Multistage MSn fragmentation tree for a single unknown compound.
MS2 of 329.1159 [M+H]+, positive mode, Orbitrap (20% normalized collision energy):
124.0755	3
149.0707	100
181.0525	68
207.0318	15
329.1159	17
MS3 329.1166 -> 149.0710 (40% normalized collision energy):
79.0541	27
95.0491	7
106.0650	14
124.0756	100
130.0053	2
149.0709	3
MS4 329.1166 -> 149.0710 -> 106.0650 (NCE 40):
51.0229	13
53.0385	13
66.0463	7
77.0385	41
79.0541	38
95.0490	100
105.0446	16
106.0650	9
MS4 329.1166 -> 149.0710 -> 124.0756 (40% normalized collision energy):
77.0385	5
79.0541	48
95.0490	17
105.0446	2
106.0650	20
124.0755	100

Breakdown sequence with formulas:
C17H18ClN4O+ -(C9H9ClN2)-> C8H9N2O+ -(CHNO)-> C7H8N+
1. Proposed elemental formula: C17H17ClN4O
2. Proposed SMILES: c1c(Cl)ccc2nc(CC)c(C(=O)NCc3cc(C)ccn3)n12
